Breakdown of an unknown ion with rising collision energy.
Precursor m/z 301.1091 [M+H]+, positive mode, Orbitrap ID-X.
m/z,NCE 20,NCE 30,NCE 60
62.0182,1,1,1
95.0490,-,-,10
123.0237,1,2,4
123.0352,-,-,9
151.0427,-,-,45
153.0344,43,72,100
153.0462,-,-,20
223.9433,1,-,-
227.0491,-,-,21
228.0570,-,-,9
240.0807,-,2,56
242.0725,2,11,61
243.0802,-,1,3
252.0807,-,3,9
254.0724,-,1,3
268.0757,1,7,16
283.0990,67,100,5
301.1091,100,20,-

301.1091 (C15H14FN4O2+) dominates at low energy and 153.0344 (C8H6FO2+) at high energy.
{"formula": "C15H13FN4O2", "smiles": "O(C)c1ccc(C(=O)Nc2cccn3c(C)nnc23)cc1F", "name": "3-FLUORO-4-METHOXY-N-{3-METHYL-[1,2,4]TRIAZOLO[4,3-A]PYRIDIN-8-YL}BENZAMIDE"}
